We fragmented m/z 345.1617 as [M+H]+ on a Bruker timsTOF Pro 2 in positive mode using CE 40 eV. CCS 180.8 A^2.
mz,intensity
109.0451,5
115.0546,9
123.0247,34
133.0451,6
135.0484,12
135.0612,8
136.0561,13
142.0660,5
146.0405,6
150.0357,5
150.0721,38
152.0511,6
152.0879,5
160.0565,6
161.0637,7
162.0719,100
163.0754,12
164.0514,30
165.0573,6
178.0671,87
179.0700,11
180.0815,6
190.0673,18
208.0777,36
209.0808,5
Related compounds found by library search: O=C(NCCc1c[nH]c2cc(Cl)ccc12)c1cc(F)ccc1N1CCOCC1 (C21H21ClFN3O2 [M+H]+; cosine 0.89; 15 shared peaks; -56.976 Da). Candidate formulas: C19H21FN2O3 (+2.3 ppm), C9H19F3N8O3 (+3.5 ppm), C17H21ClN6 (+8.1 ppm), C13H26ClFN2O5 (+8.7 ppm); 62 CHNOPSFCl formulas within 10 ppm. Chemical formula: C19H21FN2O3. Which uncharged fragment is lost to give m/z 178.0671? C9H13NO2. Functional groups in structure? amide; aniline nitrogen; benzene ring; morpholine; aryl fluoride. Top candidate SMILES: O=C(NCCOc1ccccc1)c1cc(F)ccc1N1CCOCC1.
